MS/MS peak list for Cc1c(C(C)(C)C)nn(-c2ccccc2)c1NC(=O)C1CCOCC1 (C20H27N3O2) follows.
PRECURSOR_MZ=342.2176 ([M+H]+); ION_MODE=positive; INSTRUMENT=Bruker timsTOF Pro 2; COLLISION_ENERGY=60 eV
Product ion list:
77.040 Th / 4 <C6H5+>
92.051 Th / 4 <C6H6N+>
103.055 Th / 5
106.066 Th / 6
117.058 Th / 3 <C8H7N+>
118.066 Th / 4 <C8H8N+>
119.061 Th / 21
120.082 Th / 16 <C8H10N+>
128.050 Th / 4
130.066 Th / 61
132.070 Th / 31 <C8H8N2+>
145.077 Th / 6
147.093 Th / 18
157.077 Th / 18 <C10H9N2+>
159.080 Th / 6
172.088 Th / 3 <C10H10N3+>
174.104 Th / 100 <C10H12N3+>
200.119 Th / 7 <C12H14N3+>
214.135 Th / 41 <C13H16N3+>
230.167 Th / 14 <C14H20N3+>
